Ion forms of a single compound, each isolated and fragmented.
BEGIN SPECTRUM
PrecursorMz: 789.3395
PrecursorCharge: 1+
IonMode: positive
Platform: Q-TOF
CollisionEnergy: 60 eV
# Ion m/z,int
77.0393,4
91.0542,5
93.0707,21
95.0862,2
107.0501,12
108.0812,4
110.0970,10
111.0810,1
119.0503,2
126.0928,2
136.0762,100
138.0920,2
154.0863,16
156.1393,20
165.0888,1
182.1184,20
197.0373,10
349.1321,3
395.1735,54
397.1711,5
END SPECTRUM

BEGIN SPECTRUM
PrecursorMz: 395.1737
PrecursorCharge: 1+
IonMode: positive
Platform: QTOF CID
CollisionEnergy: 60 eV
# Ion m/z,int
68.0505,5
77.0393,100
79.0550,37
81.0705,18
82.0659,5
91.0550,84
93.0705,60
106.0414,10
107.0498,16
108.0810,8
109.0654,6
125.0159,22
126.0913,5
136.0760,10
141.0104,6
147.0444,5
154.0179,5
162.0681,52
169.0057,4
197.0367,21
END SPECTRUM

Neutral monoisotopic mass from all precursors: 394.1661 from 789.3395 as [2M+H]+; 394.1664 from 395.1737 as [M+H]+.
1. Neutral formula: C20H27ClN2O4
2. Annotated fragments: from the [M+H]+ precursor, 125.0159 C7H6Cl+; 93.0705 C7H9+; 91.0550 C7H7+; 79.0550 C6H7+; 77.0393 C6H5+
3. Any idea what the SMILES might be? CCOC1CC2(CCN(C(=O)NCCc3cc(Cl)c4c(c3)OCCO4)C2)C1
